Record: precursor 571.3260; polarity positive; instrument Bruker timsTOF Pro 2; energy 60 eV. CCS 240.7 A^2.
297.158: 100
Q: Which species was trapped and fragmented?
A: [2M+Na]+
Q: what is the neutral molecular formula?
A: C16H22N2O2
Q: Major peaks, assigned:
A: 297.158 C16H22N2NaO2+
